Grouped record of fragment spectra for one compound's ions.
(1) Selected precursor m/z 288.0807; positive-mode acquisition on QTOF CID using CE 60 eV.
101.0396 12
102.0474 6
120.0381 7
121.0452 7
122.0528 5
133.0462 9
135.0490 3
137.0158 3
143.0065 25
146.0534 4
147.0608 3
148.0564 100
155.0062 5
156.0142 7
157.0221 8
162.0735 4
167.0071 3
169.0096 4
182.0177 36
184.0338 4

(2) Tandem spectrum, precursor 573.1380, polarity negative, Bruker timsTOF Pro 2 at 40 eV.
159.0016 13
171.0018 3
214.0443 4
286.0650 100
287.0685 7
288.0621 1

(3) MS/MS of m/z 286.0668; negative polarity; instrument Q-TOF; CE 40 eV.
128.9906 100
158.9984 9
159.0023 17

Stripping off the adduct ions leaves 287.0734 from 288.0807 as [M+H]+, 287.0726 from 573.1380 as [2M-H]-, 287.0741 from 286.0668 as [M-H]-.
Formula	C13H15ClFNO3
Fragments	from the [2M-H]- precursor, 286.0650 C13H14ClFNO3-, 214.0443 C10H10ClFNO-, 159.0016 C7H5ClFO-
Name	3-[2-(3-chloro-4-fluorophenyl)morpholin-4-yl]propanoic acid
Smiles	O=C(O)CCN1CCOC(c2ccc(F)c(Cl)c2)C1
